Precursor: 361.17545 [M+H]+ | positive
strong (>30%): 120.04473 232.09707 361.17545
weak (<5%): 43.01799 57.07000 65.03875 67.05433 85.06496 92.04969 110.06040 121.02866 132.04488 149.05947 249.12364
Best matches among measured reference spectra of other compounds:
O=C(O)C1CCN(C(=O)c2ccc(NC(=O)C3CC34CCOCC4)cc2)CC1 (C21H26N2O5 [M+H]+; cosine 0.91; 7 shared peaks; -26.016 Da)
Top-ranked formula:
C19H24N2O5
How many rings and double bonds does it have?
9
SMILES:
O=C(O)C1CCN(C(=O)c2ccc(NC(=O)C3CCCOC3)cc2)CC1
Instrument:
Orbitrap ID-X
Collision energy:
stepped or merged NCE 15/20/30/60
